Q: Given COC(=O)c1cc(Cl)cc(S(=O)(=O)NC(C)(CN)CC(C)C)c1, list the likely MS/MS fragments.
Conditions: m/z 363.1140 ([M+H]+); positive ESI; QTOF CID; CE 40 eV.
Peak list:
- above 30% of base peak: 97.1015 [C7H13+]; 114.1281 [C7H16N+]
- 5-30%: 69.0700; 169.0055 [C8H6ClO2+]
- below 5%: 72.0812 [C4H10N+]
Ion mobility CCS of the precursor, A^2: 189.8
